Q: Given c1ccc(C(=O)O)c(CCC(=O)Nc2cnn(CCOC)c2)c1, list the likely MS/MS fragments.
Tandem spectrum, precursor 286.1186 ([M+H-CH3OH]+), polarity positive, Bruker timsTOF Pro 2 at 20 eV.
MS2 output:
strong (>30%): 178.062 286.120
medium (5-30%): 109.065 204.041
weak (<5%): 268.109
CCS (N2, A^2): 171.0
